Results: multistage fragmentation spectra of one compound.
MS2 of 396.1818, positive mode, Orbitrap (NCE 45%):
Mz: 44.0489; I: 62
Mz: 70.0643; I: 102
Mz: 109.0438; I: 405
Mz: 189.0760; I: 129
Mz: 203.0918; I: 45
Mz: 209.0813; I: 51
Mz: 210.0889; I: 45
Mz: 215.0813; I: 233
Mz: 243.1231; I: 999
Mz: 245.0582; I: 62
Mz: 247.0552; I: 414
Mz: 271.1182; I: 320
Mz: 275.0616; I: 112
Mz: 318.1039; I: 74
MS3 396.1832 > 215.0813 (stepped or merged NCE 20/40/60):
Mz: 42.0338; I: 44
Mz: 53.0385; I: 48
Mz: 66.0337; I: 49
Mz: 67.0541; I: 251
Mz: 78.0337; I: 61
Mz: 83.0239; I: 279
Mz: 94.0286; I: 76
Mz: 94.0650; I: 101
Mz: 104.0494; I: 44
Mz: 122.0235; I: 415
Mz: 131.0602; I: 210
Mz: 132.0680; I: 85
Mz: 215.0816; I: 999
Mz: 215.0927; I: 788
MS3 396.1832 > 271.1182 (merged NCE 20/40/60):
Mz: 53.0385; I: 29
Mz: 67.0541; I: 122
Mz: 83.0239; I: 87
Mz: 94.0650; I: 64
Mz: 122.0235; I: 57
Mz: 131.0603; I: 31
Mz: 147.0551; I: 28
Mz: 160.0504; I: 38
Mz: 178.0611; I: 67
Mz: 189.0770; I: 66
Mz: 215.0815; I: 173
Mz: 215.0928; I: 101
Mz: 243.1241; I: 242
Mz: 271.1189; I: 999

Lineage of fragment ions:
C21H23FN5O2+ -(C7H8FN)-> C14H15N4O2+
PRECURSOR_TYPE: [M+H]+
Q: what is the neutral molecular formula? C21H22FN5O2
Assigned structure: Cc1noc(-c2ccc(N3CCCC(C(=O)NCc4ccc(F)cc4)C3)nc2)n1
